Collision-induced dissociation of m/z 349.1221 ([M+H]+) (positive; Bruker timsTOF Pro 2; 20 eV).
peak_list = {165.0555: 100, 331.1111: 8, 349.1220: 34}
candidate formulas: C17H20N2O4S (+1.3 ppm), C9H16F4N6O4 (-6.0 ppm), C17H23ClF2OS (+6.3 ppm), C14H16N6O5 (-9.7 ppm); 93 CHNOPSFCl formulas within 10 ppm
formula: C17H20N2O4S
neutral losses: H2O (water) to 331.1111
smiles: COc1ccc(CNC(=O)Cc2csc(C(C)C)n2)cc1C(=O)O
